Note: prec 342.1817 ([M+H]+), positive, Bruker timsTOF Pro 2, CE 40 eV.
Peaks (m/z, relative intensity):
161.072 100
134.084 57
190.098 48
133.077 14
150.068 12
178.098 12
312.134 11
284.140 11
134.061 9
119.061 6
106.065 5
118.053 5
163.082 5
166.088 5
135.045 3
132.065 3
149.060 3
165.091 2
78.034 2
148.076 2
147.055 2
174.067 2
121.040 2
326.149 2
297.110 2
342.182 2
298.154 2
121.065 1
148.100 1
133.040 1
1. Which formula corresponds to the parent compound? C19H23N3O3
2. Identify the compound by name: 6-(cyclopropylamino)-N-[2-(2,3-dimethoxyphenyl)ethyl]pyridine-3-carboxamide
3. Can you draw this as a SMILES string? COc1cccc(CCNC(=O)c2ccc(NC3CC3)nc2)c1OC
